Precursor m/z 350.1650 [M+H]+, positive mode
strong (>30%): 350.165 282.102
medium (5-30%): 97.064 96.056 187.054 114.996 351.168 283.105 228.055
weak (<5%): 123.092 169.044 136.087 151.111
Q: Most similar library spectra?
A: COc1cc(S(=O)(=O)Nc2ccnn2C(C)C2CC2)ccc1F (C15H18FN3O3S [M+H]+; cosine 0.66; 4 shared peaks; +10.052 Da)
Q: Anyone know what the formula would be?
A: C16H23N5O2S
Q: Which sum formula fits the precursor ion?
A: C16H24N5O2S+
Q: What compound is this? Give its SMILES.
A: C1(n2nccc2S(=O)(=O)Nc2cnn(C3CCCC3)c2C)CCC1
Q: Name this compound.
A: 1-cyclobutyl-N-(1-cyclopentyl-5-methyl-1H-pyrazol-4-yl)-1H-pyrazole-5-sulfonamide
Q: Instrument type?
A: Bruker timsTOF Pro 2
Q: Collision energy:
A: 20/40/60 eV combined
Q: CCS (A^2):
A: 183.5
